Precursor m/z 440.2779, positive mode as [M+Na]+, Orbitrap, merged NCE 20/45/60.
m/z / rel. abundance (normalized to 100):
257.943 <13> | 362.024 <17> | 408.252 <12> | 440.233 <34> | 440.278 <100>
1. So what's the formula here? C25H39NO4
2. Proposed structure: COC1CC(=O)C23C(=O)NC(CC(C)C)C2C(C)C(C)=CC3C=C(C)CCCC1O
